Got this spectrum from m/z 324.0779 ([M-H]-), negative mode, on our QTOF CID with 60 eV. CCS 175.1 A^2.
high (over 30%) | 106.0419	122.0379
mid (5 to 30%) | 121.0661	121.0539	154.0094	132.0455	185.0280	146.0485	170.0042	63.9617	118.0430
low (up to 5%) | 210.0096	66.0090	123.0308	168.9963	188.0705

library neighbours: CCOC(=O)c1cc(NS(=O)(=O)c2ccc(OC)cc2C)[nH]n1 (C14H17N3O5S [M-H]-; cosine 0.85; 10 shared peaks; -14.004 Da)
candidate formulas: C12H21ClFN3S2 (+0.7 ppm), C12H15N5O4S (+2.2 ppm), C11H20ClN3O4S (-3.5 ppm), C14H19ClF3NS (-8.3 ppm); 67 CHNOPSFCl formulas within 10 ppm
formula: C12H15N5O4S
name: 5-(4-methoxy-3-methylbenzenesulfonamido)-N-methyl-1H-1,2,3-triazole-4-carboxamide
smiles: CNC(=O)c1nn[nH]c1NS(=O)(=O)c1ccc(OC)c(C)c1
